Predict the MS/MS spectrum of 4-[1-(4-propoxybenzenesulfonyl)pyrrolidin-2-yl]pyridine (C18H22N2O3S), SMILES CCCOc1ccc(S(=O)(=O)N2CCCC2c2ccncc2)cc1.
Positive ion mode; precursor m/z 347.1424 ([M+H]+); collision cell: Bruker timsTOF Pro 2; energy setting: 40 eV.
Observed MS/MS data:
147.0923 (100), 120.0688 (7), 119.0607 (6), 80.0496 (6), 145.0766 (4), 93.0572 (4), 132.0686 (2)
